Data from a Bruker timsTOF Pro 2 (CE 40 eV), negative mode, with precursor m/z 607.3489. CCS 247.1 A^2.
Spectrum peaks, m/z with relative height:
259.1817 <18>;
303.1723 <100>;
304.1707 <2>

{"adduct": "[2M-H]-", "formula": "C17H24N2O3", "rdbe": "7", "smiles": "CC(C)c1ccc(C(=O)N2CCCN(CC(=O)O)CC2)cc1", "name": "2-{4-[4-(propan-2-yl)benzoyl]-1,4-diazepan-1-yl}acetic acid"}
